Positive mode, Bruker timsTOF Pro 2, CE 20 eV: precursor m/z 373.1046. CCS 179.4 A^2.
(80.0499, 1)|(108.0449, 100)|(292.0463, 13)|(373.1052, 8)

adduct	[M+H]+
candidate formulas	C16H16ClF3N4O (+2.3 ppm), C17H25O3PS2 (-2.6 ppm), C10H18ClF5N4O3 (-3.9 ppm), C10H19F2N6O3PS (+7.6 ppm), C18H19F3O3S (-9.1 ppm); 149 CHNOPSFCl formulas within 10 ppm
formula	C16H16ClF3N4O
fragments	292.0463 C11H10ClF3N3O+; 108.0449 C6H6NO+
groups	amide, pyridine, piperazine, trifluoromethyl, aryl chloride
smiles	Cn1cccc1C(=O)N1CCN(c2ncc(C(F)(F)F)cc2Cl)CC1
